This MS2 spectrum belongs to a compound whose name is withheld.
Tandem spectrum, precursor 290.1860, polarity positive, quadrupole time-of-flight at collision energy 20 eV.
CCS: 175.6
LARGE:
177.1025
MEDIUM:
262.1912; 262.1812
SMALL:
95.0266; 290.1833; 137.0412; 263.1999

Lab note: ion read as [M+H-H2O]+, so M = 290.1860 + 17.0033 = 307.1893 Da.
For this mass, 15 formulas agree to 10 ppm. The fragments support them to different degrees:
C16H25N3O3 -1.0 ppm, 95%
C9H22FN9O2 +4.0 ppm, 95%
C14H30NO4P -6.4 ppm, 93%
C15H30ClNO3 -6.9 ppm, 93%
Coverage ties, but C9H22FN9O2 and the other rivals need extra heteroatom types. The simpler C16H25N3O3 is right (-1.0 ppm; RDBE 6).
Interpretation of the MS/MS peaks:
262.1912 C15H24N3O+, loss of carbon monoxide (CO)
177.1025 C10H13N2O+, loss of C6H11NO
Assigned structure CC(C)(C)C(NC(=O)c1cnn(C2CCCCC2)c1)C(=O)O; molecular formula C16H25N3O3.
Heads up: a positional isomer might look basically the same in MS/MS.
